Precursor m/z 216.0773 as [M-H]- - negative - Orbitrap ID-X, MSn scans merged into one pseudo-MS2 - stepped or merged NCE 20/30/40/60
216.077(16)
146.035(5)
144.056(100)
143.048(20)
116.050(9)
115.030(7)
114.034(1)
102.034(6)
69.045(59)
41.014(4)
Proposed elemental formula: C11H11N3O2. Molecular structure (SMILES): CCn1cnnc1-c1ccc(C(=O)O)cc1.
